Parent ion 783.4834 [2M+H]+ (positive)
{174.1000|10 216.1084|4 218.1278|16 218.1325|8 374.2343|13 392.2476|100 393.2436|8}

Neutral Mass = 391.2372
Formula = C23H29N5O
Fragments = 392.2476 C23H30N5O+, 374.2343 C23H28N5+, 218.1278 C12H16N3O+
Rdbe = 12
Smiles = Cc1cc2nc(C)c(CCC(=O)N3CCN(c4ccccc4C)CC3)c(C)n2n1
Instrument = Bruker timsTOF Pro 2
Collision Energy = 60 eV
Ccs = 275.8
